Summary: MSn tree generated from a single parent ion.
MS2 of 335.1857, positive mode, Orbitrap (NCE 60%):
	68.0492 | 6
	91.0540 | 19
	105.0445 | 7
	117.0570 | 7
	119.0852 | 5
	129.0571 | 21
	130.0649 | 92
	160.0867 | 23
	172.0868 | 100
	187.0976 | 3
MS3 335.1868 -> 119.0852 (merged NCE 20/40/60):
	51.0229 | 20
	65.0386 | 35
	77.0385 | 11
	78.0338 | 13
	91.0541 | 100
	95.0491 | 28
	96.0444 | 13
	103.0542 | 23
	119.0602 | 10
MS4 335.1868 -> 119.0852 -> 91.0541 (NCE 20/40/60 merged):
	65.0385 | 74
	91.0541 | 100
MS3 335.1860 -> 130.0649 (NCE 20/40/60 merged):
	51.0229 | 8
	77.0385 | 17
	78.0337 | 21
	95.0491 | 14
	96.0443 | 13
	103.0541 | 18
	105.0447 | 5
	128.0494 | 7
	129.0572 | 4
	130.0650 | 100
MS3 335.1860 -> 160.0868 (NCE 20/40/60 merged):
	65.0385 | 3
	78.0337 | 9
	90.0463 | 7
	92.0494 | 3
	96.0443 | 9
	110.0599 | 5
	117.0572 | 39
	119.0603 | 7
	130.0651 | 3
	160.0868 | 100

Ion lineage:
C20H23N4O+ -(C11H12N4O)-> C9H11+ -(C2H4)-> C7H7+
C20H23N4O+ -(C11H15N3O)-> C9H8N+
C20H23N4O+ -(C11H13NO)-> C9H10N3+
1. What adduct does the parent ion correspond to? [M+H]+
2. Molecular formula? C20H22N4O
3. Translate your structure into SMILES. CCC(C(=O)NCc1cc(-c2ccccn2)nn1C)c1ccccc1
